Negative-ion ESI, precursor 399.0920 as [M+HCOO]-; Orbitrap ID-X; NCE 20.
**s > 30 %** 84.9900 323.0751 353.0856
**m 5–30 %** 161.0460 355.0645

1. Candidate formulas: C12H18Cl2F2N6 (0.0 ppm), C15H13F3N4O3 (-0.5 ppm), C10H19N4O8P (-0.7 ppm), C10H16F6N4OS (-3.1 ppm); 58 CHNOPSFCl formulas within 5 ppm
2. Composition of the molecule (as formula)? C15H13F3N4O3
3. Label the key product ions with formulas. 353.0856 C15H12F3N4O3-, 323.0751 C14H10F3N4O2-, 84.9900 CF3O-
4. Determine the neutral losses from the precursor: CH2O2 (formic acid from the adduct) to 353.0856
5. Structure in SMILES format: Cc1noc2ncnc(NC(CO)c3ccccc3OC(F)(F)F)c12
